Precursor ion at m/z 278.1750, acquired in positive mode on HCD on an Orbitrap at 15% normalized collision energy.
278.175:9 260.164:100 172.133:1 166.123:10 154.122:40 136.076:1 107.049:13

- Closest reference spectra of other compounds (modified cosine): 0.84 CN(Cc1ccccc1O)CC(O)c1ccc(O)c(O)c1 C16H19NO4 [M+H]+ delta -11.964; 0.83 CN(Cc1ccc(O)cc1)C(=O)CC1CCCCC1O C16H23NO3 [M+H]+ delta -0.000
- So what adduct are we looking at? [M+H]+
- exact_mass_neutral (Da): 277.1678
- Which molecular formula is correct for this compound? C16H23NO3
- Formula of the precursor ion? C16H24NO3+
- Major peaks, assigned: 260.164 C16H22NO2+, 154.122 C9H16NO+, 107.049 C7H7O+
- Losses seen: H2O (water) to 260.164
- Equivalents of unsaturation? 6
- Suggested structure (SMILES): c1cc(CN(C)C(=O)CC2(O)CCCCC2)ccc1O
